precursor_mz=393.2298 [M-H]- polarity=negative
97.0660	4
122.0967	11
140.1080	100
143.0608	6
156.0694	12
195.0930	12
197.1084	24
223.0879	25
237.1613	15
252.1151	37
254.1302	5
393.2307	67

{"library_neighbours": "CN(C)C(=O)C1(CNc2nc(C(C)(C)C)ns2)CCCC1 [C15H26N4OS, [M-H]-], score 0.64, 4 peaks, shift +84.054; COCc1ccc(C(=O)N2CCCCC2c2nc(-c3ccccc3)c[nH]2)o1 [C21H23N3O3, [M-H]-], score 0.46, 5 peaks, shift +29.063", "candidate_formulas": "C23H30N4O2 (+0.5 ppm), C16H30N10S (-1.2 ppm), C17H32F2N4O4 (-5.3 ppm); 45 CHNOPSFCl formulas within 10 ppm", "formula": "C23H30N4O2", "smiles": "CN(C)C(=O)C1(CNC(=O)C2CCn3c(cnc3-c3ccccc3)C2)CCCC1", "instrument": "Bruker timsTOF Pro 2", "collision_energy": "40 eV", "ccs": "201.9"}
